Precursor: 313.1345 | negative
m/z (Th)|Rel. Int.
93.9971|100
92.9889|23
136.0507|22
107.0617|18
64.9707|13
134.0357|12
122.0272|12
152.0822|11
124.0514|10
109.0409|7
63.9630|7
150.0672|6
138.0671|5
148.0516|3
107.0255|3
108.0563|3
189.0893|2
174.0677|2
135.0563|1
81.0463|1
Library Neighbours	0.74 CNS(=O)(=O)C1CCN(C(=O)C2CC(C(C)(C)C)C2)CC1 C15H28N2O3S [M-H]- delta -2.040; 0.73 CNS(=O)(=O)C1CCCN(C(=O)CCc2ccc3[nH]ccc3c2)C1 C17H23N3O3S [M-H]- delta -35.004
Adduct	[M-H]-
Neutral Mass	314.1413
Candidate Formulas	C13H22N4O3S (+1.6 ppm), C19H23O2P (-5.7 ppm), C15H23ClN2O3 (+6.5 ppm), C13H19FN4O4 (+8.7 ppm), C11H21F3N4OS (+9.4 ppm); 41 CHNOPSFCl formulas within 10 ppm
Formula	C13H22N4O3S
Precursor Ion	C13H21N4O3S-
Fragments	152.0822 C7H10N3O-; 136.0507 C6H6N3O-; 134.0357 C6H4N3O-; 124.0514 C5H6N3O-; 122.0272 C3H8NO2S-; 93.9971 CH4NO2S-; 92.9889 CH3NO2S-; 64.9707 HO2S-
Rdbe	5
Smiles	CCS(=O)(=O)N(C)C1CCN(c2nc(C)cc(=O)[nH]2)CC1
Instrument	Bruker timsTOF Pro 2
Collision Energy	60 eV
Ccs	180.3
